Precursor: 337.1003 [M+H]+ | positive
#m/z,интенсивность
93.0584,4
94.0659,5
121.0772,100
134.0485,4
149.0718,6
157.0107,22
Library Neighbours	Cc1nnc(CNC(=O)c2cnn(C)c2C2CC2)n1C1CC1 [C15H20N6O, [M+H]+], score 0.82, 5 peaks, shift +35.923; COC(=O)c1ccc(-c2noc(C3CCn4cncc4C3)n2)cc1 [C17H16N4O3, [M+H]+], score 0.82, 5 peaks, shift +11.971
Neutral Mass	336.0922
Formula	C16H14F2N2O4
Precursor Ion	C16H15F2N2O4+
Smiles	COC(=O)N(C)c1ccc(NC(=O)c2c(O)cc(F)cc2F)cc1
Instrument	Bruker timsTOF Pro 2
Collision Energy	40 eV
Ccs	180.8
